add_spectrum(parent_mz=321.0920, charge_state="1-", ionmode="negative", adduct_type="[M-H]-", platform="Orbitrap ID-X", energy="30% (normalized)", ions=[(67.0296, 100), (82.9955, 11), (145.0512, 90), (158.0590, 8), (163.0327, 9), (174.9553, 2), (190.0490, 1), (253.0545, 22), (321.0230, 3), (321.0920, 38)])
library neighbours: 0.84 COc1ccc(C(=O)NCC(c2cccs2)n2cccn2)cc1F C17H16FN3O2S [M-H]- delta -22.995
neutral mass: 322.1001
candidate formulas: C7H20ClFN6O3S (+0.8 ppm), C13H12F2N6O2 (+0.9 ppm), C7H18Cl2F2N8 (-2.1 ppm), C16H14N6S (-2.4 ppm); 37 CHNOPSFCl formulas within 5 ppm
formula: C16H14N6S
groups: pyridine; thiophene; pyrazole; pyrimidine
smiles: c1cnc2ncnc(NCC(c3ccsc3)n3cccn3)c2c1
